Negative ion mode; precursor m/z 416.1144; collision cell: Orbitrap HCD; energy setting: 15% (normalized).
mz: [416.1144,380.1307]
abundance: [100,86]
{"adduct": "[M+Cl]-", "neutral_mass": "381.1464", "formula": "C19H19F4N3O"}
